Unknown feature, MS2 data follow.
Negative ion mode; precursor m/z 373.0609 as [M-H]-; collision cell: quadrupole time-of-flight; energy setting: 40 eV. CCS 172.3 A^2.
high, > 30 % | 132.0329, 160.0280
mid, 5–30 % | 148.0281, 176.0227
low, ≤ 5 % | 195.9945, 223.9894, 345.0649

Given [M-H]-, one obtains M = 373.0609 + 1.0073 = 374.0682 Da.
Taking C16H14N4O5S from the 178 candidates at 10 ppm (-0.8 ppm error, RDBE 12).
Annotated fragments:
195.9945 C7H4N2O3S-, loss of C9H9N2O2
132.0329 C7H4N2O-, loss of C9H9N2O4S
Our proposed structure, CNC(=O)c1ccc(NS(=O)(=O)c2ccc3[nH]c(=O)c(=O)[nH]c3c2)cc1, matches the formula C16H14N4O5S.
